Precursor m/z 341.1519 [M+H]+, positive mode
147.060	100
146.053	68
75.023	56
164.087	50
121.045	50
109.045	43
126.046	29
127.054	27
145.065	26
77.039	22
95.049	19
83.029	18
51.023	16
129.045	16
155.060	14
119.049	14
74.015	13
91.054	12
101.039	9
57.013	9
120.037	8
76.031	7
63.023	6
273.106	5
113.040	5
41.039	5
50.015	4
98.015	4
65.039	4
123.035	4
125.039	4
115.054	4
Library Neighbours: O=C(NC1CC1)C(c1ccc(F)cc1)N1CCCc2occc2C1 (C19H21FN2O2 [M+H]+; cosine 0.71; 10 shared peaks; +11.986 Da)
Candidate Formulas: C17H17FN6O (-0.5 ppm), C15H26ClFO5 (-1.9 ppm), C16H27ClF2OS (+2.1 ppm), C14H26F2N2OS2 (-2.5 ppm); 30 CHNOPSFCl formulas within 5 ppm
Formula: C17H17FN6O
Fragments: 164.087 C10H11FN+, 121.045 C8H6F+, 75.023 C6H3+
Diagnostic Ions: 109.045 = fluorobenzyl, 91.054 = benzyl/tropylium, 77.039 = phenyl
Smiles: Cn1cc(-c2cn(C(C(=O)NC3CC3)c3ccc(F)cc3)nn2)cn1
Instrument: Orbitrap ID-X, MSn scans merged into one pseudo-MS2
Collision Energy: merged NCE 20/30/40/60
